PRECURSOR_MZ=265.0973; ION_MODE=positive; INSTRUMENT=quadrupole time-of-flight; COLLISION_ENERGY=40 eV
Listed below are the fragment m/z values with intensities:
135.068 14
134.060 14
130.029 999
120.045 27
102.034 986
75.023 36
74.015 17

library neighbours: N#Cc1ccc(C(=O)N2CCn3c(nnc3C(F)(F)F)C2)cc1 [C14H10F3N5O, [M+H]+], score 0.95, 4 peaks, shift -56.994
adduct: [M+H]+
candidate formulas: C16H12N2O2 (+0.6 ppm), C9H17F4O2P (-0.8 ppm), C10H18Cl2N4 (-3.1 ppm), C13H13FN2O3 (-3.8 ppm), C5H15ClF2N6O2 (-4.9 ppm); 25 CHNOPSFCl formulas within 10 ppm
formula: C16H12N2O2
fragments: 130.029 C8H4NO+; 102.034 C7H4N+; 75.023 C6H3+
groups: amide, nitrile, benzene ring
smiles: N#Cc1cccc(C(=O)N2CCOc3ccccc32)c1
